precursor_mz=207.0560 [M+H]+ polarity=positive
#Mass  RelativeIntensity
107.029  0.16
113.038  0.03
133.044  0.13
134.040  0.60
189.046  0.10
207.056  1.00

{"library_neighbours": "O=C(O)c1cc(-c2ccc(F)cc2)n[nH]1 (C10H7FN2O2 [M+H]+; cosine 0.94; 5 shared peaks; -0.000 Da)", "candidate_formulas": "C7H11ClF4 (+0.9 ppm), C10H7FN2O2 (-2.1 ppm), C13H6N2O (+3.4 ppm), C11H11O2P (-4.6 ppm); 5 CHNOPSFCl formulas within 5 ppm", "formula": "C10H7FN2O2", "fragments": "189.046 C10H6FN2O+", "smiles": "O=C(O)c1cc(-c2ccccc2F)n[nH]1", "instrument": "Orbitrap ID-X", "collision_energy": "stepped or merged NCE 15/20/60"}
